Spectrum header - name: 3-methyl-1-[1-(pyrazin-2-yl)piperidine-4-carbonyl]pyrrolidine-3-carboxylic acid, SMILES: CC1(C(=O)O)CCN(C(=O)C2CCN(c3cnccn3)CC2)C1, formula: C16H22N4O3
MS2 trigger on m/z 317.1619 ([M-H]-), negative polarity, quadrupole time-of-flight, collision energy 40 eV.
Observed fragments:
m/z	rel_int %
94.0411	100
98.0605	13
128.0718	19
162.1034	19
166.1250	2
178.1245	7
188.0806	3
205.1085	5
273.1732	7
Collision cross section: 194.1
